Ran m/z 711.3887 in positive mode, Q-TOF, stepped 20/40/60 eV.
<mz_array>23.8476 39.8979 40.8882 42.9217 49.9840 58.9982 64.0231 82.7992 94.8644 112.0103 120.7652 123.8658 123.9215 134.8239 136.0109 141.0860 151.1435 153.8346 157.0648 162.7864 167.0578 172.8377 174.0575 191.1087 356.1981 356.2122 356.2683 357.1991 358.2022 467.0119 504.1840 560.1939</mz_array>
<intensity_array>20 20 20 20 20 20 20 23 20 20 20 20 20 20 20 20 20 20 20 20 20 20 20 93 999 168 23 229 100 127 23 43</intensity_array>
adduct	[2M+H]+
formula	C20H25N3O3
fragments	356.1981 C20H26N3O3+
rdbe	10
smiles	CCOc1cc(CNc2ccnc(C(=O)N(C)C)c2)c2c(c1)CC(C)O2
